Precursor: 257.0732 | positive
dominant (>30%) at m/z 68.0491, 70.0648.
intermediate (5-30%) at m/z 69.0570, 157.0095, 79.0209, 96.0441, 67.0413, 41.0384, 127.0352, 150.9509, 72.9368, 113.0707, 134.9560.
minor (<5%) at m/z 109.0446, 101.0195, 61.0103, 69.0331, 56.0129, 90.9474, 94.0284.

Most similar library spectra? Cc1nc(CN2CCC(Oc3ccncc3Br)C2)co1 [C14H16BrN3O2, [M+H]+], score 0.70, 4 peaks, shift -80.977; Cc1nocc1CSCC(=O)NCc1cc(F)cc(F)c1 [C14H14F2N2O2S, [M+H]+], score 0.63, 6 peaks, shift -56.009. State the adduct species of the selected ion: [M+H]+. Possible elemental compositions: C11H10F2N2O3 (-0.1 ppm), C7H9FN8S (+1.7 ppm), C12H14FO3P (-2.1 ppm), C6H11ClF2N6O (+3.2 ppm), C7H17N2O4PS (+4.9 ppm); 15 CHNOPSFCl formulas within 5 ppm. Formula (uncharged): C11H10F2N2O3. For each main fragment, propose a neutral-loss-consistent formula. 157.0095 C7H3F2O2+, 127.0352 C7H5F2+, 96.0441 C5H6NO+, 70.0648 C4H8N+, 69.0570 C4H7N+, 68.0491 C4H6N+, 67.0413 C4H5N+, 41.0384 C3H5+. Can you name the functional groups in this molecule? urea, benzene ring, pyrrolidine, aryl fluoride. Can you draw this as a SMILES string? NC(=O)N1CC2Oc3c(F)ccc(F)c3OC2C1. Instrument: Orbitrap ID-X. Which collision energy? 60% (normalized).
